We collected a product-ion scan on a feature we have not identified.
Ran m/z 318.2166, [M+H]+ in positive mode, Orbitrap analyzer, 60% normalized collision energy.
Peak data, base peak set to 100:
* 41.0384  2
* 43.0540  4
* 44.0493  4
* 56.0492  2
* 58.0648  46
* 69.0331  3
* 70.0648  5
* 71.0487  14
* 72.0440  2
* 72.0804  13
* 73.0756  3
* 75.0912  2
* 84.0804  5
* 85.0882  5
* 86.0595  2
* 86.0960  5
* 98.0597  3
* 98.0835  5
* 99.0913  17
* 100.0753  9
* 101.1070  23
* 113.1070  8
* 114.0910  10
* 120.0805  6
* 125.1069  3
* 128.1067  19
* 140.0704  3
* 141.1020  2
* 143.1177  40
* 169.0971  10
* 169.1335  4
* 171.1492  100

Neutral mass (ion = [M+H]+): 318.2166 - 1.0073 = 317.2093 Da.
There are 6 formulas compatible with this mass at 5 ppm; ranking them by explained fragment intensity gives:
C18H27N3O2 -3.2 ppm, 100%
C11H24FN9O +1.7 ppm, 97%
C16H26F3N3 +4.5 ppm, 41%
Unlike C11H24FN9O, C18H27N3O2 can explain m/z 169.0971, namely as C8H13N2O2+.
Highest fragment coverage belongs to C18H27N3O2, which deviates by -3.2 ppm and has RDBE 7.
Assigned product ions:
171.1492 C9H19N2O+, loss of C9H9NO
143.1177 C7H15N2O+, loss of C11H13NO
128.1067 C7H14NO+, loss of C11H14N2O
101.1070 C5H13N2+, loss of C13H15NO2
99.0913 C5H11N2+, loss of C13H17NO2
71.0487 C4H7O+, loss of C14H21N3O
58.0648 C3H8N+, loss of C15H20N2O2
Fragments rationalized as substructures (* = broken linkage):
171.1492 *N1CCCN(C2CCOC2)CC1
101.1070 *N1CCCN(*)CC1
99.0913 *N1CCCN(*)CC1
71.0487 *C1CCOC1
Matched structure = N-(3,4-dimethylphenyl)-4-(oxolan-3-yl)-1,4-diazepane-1-carboxamide, C18H27N3O2, Cc1ccc(NC(=O)N2CCCN(C3CCOC3)CC2)cc1C
